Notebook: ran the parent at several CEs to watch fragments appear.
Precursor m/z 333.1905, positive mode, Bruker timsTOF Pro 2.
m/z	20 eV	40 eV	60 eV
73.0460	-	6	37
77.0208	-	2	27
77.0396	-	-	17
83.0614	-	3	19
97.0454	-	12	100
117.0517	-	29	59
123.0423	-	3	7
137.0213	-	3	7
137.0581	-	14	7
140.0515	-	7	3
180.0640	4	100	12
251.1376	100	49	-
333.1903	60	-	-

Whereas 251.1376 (C11H18F3N2O+) is the most intense fragment under gentle conditions, 97.0454 (C6H6F+) prevails under harsh ones.
{"adduct": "[M+H]+", "fragments": "251.1376 C11H18F3N2O+, 180.0640 C7H9F3NO+, 137.0581 C6H8F3+, 117.0517 C6H7F2+, 97.0454 C6H6F+, 83.0614 C4H7N2+, 77.0208 C3H3F2+, 73.0460 C4H6F+", "formula": "C15H23F3N4O", "smiles": "C(=O)(NCC(C)Cn1ccnc1C)N1CC(C)(CC(F)(F)F)C1"}
